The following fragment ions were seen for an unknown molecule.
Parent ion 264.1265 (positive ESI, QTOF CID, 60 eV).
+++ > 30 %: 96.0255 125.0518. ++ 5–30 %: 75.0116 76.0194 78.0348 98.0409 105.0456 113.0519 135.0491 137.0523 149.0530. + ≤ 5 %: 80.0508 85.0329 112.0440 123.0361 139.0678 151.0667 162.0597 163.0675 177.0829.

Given [M+H]+, one obtains M = 264.1265 - 1.0073 = 263.1192 Da.
10 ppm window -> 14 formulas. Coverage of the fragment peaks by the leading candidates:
C9H15F2N5O2 -0.6 ppm, 90%
C10H19FN3O2P -2.5 ppm, 90%
C12H14FN5O +3.7 ppm, 100%
Formula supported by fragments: C12H14FN5O, +3.7 ppm, RDBE 8.
Peak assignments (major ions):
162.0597 C9H7FN2+, loss of C3H8N3O
149.0530 C8H6FN2+, loss of C4H9N3O
139.0678 C7H8FN2+, loss of C5H7N3O
137.0523 C7H6FN2+, loss of C5H9N3O
135.0491 C8H6FN+, loss of C4H9N4O
125.0518 C6H6FN2+, loss of C6H9N3O
113.0519 C5H6FN2+, loss of C7H9N3O
98.0409 C5H5FN+, loss of C7H10N4O
96.0255 C5H3FN+, loss of C7H12N4O
The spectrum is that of 1-(3-fluoropyridin-2-yl)-3-[(1H-1,2,3-triazol-1-yl)methyl]pyrrolidin-3-ol, C12H14FN5O, SMILES OC1(Cn2ccnn2)CCN(c2ncccc2F)C1.
